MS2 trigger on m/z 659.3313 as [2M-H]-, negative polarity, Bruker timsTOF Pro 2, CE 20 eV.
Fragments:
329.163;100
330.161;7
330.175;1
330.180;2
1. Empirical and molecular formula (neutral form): C17H22N4O3
